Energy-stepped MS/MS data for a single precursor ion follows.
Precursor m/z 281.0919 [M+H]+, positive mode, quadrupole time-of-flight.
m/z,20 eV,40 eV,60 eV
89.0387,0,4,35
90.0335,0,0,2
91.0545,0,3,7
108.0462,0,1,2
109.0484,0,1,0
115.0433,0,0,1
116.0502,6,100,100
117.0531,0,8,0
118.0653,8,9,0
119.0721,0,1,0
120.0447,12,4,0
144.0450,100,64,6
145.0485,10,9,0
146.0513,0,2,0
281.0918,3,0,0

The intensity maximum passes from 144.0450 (C9H6NO+) at low energy to 116.0502 (C8H6N+) at high energy.
{"fragments": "144.0450 C9H6NO+; 120.0447 C7H6NO+; 116.0502 C8H6N+; 89.0387 C7H5+", "formula": "C16H12N2O3", "smiles": "O=C(O)c1ccc(NC(=O)c2cccc3cc[nH]c23)cc1", "name": "4-(1H-indole-7-amido)benzoic acid"}
